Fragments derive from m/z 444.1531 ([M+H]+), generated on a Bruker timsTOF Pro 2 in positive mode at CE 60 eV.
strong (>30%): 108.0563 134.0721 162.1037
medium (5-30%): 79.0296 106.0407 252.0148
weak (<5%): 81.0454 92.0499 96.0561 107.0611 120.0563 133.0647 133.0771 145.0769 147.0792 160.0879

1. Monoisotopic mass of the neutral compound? 443.1450
2. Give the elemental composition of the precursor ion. C21H26N5O2S2+
3. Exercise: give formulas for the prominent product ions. 252.0148 C11H10NO2S2+, 162.1037 C9H12N3+, 134.0721 C7H8N3+, 108.0563 C5H6N3+, 106.0407 C5H4N3+, 96.0561 C4H6N3+, 81.0454 C4H5N2+, 79.0296 C4H3N2+
4. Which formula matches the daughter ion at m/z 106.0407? C5H4N3+
5. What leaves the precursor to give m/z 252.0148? C10H16N4
6. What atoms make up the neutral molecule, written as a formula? C21H25N5O2S2
7. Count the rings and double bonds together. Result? 12
8. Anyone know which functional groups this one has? tertiary amine; aniline nitrogen; benzene ring; piperidine; thiazole; pyrimidine
9. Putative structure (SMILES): CN(Cc1csc(-c2ccc(S(C)(=O)=O)cc2)n1)C1CCN(c2ncccn2)CC1
